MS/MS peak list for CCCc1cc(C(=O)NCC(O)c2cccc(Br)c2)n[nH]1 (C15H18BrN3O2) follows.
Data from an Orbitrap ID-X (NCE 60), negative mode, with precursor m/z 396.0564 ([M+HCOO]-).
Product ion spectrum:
194.093,121 = C9H12N3O2-; 176.082,24 = C9H10N3O-; 166.098,99 = C8H12N3O-; 164.082,48 = C8H10N3O-; 152.082,103 = C7H10N3O-; 150.103,55 = C8H12N3-; 134.072,29 = C7H8N3-; 123.092,31; 109.077,485 = C6H9N2-; 84.009,292 = C3H2NO2-; 81.045,175 = C4H5N2-; 78.918,1000 = Br-; 68.050,27; 44.998,62; 41.998,513 = CNO-.
